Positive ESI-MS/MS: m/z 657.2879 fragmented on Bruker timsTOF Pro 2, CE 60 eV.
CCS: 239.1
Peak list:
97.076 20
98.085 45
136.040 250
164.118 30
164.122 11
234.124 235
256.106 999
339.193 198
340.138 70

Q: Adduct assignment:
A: [2M+Na]+
Q: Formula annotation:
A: C15H19N5O3
Q: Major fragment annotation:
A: 256.106 C12H15N3NaO2+, 234.124 C12H16N3O2+, 136.040 C7H6NO2+
Q: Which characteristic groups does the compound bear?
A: amide; methoxy; tertiary amine; pyridine; piperazine
Q: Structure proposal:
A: COc1ncccc1C(=O)N1CCN(C)C(c2nc(C)no2)C1
